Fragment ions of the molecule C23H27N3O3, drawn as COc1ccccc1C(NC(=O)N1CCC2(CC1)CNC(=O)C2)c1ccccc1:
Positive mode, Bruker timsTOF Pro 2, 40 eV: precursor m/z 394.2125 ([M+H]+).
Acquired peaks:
91.055  100 [C7H7+] / 179.086  3 [C14H11+] / 181.098  6 [C9H13N2O2+] / 197.097  16 [C14H13O+]
Ion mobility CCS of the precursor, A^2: 203.5
